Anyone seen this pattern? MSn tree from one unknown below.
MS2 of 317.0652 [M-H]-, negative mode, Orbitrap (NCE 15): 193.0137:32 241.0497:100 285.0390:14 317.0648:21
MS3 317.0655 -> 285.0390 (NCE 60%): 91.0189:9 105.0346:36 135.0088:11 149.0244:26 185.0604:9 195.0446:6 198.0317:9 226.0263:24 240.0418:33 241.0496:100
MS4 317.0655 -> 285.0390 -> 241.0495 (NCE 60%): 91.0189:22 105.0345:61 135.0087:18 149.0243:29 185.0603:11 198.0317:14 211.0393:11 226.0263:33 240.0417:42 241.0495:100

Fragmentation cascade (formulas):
C16H13O7- -(CH4O)-> C15H9O6- -(CO2)-> C14H9O4-
FORMULA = C16H14O7
CLASS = Benzophenones
SMILES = COC(=O)c1cc(O)cc(O)c1C(=O)c1c(O)cc(C)cc1O
NAME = methyl 2-(2,6-dihydroxy-4-methylbenzoyl)-3,5-dihydroxybenzoate
REPORTED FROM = Aspergillus wentii
